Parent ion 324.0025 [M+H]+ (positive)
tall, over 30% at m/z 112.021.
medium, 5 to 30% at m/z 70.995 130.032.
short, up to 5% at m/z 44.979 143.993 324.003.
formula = C13H10ClN3OS2
fragments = 112.021 C5H6NS+
smiles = Cc1nc(CSc2nnc(-c3ccc(Cl)cc3)o2)cs1
instrument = Orbitrap ID-X
collision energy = NCE 30
